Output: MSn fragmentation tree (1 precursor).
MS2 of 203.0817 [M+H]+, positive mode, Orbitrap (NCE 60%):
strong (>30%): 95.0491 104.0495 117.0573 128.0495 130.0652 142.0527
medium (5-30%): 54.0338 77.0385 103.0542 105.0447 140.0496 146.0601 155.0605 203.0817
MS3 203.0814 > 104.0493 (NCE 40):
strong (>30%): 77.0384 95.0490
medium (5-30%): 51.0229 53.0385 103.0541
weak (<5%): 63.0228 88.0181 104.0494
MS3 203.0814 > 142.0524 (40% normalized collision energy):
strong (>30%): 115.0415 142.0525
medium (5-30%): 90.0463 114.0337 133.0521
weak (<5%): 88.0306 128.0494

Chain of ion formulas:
C11H11N2O2+ -(C2H5O2)-> C9H6N2+
- Anyone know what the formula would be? C11H10N2O2
- Candidate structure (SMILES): c1ccccc1-n1cc(C)c(C(=O)O)n1
